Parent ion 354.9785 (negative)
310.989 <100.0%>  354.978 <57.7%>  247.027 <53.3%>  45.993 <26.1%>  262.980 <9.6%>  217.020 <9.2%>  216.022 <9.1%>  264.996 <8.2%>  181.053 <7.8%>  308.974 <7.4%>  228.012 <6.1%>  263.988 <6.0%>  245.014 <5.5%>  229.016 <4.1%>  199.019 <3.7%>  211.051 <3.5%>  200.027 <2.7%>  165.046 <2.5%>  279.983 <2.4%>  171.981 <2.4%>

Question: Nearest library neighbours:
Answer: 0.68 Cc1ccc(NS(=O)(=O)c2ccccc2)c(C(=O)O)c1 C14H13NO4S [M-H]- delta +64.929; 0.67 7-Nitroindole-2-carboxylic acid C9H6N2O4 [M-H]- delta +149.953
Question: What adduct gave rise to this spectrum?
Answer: [M-H]-
Question: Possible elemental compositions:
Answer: C12H11Cl2FO7 (-2.3 ppm), C13H9ClN2O6S (-3.4 ppm), C10H12O10S2 (-4.0 ppm), C8H12ClF2O9P (-5.0 ppm); 78 CHNOPSFCl formulas within 5 ppm
Question: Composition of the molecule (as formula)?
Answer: C13H9ClN2O6S
Question: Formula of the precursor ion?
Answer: C13H8ClN2O6S-
Question: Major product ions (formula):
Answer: 310.989 C12H8ClN2O4S-; 308.974 C12H6ClN2O4S-; 264.996 C12H8ClNO2S-; 228.012 C12H6NO2S-; 45.993 NO2-
Question: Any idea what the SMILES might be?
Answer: O=C(O)c1ccccc1NS(=O)(=O)c1ccc(Cl)c([N+](=O)[O-])c1
Question: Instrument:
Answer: Orbitrap ID-X
Question: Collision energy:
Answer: NCE 30
